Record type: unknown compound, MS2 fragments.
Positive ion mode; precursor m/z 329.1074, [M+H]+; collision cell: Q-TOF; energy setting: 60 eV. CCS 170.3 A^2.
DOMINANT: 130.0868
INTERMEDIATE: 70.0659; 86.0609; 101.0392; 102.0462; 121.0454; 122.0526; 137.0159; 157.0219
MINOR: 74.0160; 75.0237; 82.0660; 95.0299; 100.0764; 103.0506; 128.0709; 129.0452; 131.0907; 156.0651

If [M+H]+ is correct, the neutral compound is 329.1074 - 1.0073 = 328.1001 Da.
Against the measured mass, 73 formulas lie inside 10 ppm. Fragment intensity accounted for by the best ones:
C11H11F3N8O -2.0 ppm, 100%
C16H16N4O2S +2.2 ppm, 99%
C14H21N2O3PS -2.8 ppm, 99%
C15H18ClFN2O3 +3.4 ppm, 98%
C13H14F2N4O4 +5.5 ppm, 98%
Coverage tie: C15H18ClFN2O3 and C11H11F3N8O. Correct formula C15H18ClFN2O3, mass error +3.4 ppm, RDBE 7.
Key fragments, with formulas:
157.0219 C8H7ClF+, loss of C7H12N2O3
130.0868 C6H12NO2+, loss of C9H7ClFNO
121.0454 C8H6F+, loss of C7H13ClN2O3
100.0764 C5H10NO+, loss of C10H9ClFNO2; methylene-morpholinium
86.0609 C4H8NO+, loss of C11H11ClFNO2
70.0659 C4H8N+, loss of C11H11ClFNO3
Candidate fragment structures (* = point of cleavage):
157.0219 *C(C)c1ccc(F)cc1Cl
130.0868 *N1CC2COCC(C1)O2
121.0454 *c1cc(F)ccc1C(*)C
In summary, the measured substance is CC(NC(=O)N1CC2COCC(C1)O2)c1ccc(F)cc1Cl, of composition C15H18ClFN2O3.
